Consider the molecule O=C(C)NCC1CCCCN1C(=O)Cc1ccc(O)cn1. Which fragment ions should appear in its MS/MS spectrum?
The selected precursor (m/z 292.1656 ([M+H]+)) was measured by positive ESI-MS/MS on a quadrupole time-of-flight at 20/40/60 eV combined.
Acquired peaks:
80.050 (5, C5H6N+), 81.070 (6, C6H9+), 98.097 (24, C6H12N+), 108.045 (100, C6H6NO+), 136.039 (30, C7H6NO2+), 139.123 (9, C8H15N2+), 140.107 (38, C8H14NO+), 157.134 (64, C8H17N2O+), 232.145 (27, C13H18N3O+), 274.156 (40, C15H20N3O2+), 292.167 (19, C15H22N3O3+)
